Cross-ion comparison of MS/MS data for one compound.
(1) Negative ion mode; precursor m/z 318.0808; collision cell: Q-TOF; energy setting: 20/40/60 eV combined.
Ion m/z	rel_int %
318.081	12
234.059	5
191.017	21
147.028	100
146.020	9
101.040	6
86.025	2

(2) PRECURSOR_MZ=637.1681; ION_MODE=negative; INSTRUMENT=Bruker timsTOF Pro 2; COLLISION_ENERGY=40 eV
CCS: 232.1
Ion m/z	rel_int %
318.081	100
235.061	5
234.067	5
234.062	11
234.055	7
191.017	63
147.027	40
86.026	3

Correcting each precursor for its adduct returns 319.0881 from 318.0808 as [M-H]-, 319.0877 from 637.1681 as [2M-H]-.
Neutral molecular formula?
C16H17NO4S
Product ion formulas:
from the [2M-H]- precursor, 318.081 C16H16NO4S-, 147.027 C9H7S-, 86.026 C3H4NO2-
Assigned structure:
Cc1c(C(=O)N2CCOC(CC(=O)O)C2)sc2ccccc12
Any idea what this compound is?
2-[4-(3-methyl-1-benzothiophene-2-carbonyl)morpholin-2-yl]acetic acid
